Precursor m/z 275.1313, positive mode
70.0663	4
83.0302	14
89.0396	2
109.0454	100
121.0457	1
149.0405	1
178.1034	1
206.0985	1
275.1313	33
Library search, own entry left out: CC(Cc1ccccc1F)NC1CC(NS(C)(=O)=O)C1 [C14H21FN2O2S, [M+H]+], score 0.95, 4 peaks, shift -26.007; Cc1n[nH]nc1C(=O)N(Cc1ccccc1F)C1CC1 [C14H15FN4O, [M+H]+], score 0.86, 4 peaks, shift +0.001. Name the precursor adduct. [M+H]+. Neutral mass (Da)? 274.1230. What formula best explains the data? C14H15FN4O. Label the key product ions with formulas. 109.0454 C7H6F+; 70.0663 C4H8N+. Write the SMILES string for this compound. O=C(Cn1ccnn1)N(Cc1ccc(F)cc1)C1CC1. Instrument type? Bruker timsTOF Pro 2. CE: 20/40/60 eV combined.
